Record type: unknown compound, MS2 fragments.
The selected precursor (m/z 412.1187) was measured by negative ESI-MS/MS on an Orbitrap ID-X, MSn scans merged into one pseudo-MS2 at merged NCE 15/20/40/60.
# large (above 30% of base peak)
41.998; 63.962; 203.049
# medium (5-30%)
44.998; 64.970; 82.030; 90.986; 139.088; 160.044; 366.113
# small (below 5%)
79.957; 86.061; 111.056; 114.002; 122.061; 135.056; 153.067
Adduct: [M+HCOO]-
Neutral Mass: 367.1202
Precursor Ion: C17H22N3O7S-
Diagnostic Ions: 41.998 = cyanate
Formula: C16H21N3O5S
Rdbe: 8
Smiles: COc1ccc(CNC(=O)N2CC3(C2)C(C(N)=O)CCS3(=O)=O)cc1
Name: N2-[(4-methoxyphenyl)methyl]-5,5-dioxo-5lambda6-thia-2-azaspiro[3.4]octane-2,8-dicarboxamide
